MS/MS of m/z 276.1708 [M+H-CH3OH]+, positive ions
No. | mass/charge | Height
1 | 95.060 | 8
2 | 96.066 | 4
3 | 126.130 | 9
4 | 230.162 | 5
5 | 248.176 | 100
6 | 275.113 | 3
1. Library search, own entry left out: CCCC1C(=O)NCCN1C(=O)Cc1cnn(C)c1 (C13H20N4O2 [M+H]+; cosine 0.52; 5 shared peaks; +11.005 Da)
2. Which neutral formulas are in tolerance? C16H25N3O3 (+0.5 ppm), C11H26ClN7O (+3.3 ppm), C14H30NO4P (-4.9 ppm), C9H22FN9O2 (+5.5 ppm), C14H24F3N3O (+8.4 ppm); 14 CHNOPSFCl formulas within 10 ppm
3. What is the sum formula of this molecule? C16H25N3O3
4. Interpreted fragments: 248.176 C14H22N3O+; 95.060 C5H7N2+
5. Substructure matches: ester; amide; methoxy; pyrazole
6. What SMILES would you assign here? CCC1CCC(NC(=O)C(C)n2cccn2)(C(=O)OC)CC1
7. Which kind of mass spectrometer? Bruker timsTOF Pro 2
8. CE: 20 eV
9. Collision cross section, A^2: 166.7
